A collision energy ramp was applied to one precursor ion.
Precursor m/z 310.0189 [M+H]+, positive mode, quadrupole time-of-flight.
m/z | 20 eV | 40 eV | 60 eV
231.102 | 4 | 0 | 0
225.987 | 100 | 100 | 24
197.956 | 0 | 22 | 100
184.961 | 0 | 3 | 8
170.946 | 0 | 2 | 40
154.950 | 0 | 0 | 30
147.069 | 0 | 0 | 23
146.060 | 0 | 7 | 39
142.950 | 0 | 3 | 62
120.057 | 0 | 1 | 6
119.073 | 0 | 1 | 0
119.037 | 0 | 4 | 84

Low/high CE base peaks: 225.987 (C9H9BrNO+) / 197.956 (C7H5BrNO+).
{"formula": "C12H12BrN3O2", "smiles": "Cc1nnc(CN2CCOc3ccc(Br)cc32)o1"}
